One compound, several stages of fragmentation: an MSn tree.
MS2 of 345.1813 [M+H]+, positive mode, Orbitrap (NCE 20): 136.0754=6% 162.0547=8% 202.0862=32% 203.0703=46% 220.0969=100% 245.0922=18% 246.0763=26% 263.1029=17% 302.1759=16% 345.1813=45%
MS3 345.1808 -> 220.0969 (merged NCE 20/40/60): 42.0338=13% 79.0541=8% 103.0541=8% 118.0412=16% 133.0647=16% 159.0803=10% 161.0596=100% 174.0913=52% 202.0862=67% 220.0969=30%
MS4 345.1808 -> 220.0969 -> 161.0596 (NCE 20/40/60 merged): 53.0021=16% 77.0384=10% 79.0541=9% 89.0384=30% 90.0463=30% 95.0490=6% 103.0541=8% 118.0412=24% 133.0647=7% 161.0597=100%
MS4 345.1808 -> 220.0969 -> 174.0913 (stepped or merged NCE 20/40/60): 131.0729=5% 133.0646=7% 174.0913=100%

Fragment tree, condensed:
C19H25N2O4+ -(C7H11NO)-> C12H14NO3+ -(C2H5NO)-> C10H9O2+
C19H25N2O4+ -(C7H11NO)-> C12H14NO3+ -(CH2O2)-> C11H12NO+
Molecular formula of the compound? C19H24N2O4
Please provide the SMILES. COc1ccc(C2NC(=O)NC(C)=C2C(=O)OC2CCCC2C)cc1
